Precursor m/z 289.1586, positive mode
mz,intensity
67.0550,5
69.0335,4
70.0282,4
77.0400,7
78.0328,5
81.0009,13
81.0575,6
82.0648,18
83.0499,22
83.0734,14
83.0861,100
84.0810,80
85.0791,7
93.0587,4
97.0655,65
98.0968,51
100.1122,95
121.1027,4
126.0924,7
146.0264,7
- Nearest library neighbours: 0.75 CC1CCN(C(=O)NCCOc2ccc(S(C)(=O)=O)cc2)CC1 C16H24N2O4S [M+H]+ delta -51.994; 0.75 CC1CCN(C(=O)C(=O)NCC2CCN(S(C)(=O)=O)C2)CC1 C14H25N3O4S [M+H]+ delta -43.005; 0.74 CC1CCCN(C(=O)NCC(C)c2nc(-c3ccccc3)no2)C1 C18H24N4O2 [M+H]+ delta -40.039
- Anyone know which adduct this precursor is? [M+H]+
- Calculate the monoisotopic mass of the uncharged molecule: 288.1508
- Which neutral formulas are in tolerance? C21H20O (-0.3 ppm), C13H22ClFN4 (-1.3 ppm), C13H24N2O3S (+1.9 ppm), C8H19F3N6O2 (-2.9 ppm); 18 CHNOPSFCl formulas within 10 ppm
- What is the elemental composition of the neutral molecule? C13H24N2O3S
- Double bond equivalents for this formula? 3
- Name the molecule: N-{[1-(methanesulfonylmethyl)cyclopropyl]methyl}-3,3-dimethylpyrrolidine-1-carboxamide
- Elucidated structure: CC1(C)CCN(C(=O)NCC2(CS(C)(=O)=O)CC2)C1
- Instrument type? Bruker timsTOF Pro 2
- Which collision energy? 60 eV
- Collision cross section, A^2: 167.2
